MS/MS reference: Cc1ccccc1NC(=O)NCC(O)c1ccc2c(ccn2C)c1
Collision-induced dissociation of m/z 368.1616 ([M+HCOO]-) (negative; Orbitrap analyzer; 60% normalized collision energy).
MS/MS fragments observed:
(41.9980, 0.20) "CNO-"
(44.9977, 1.00)
(106.0656, 0.13) "C7H8N-"
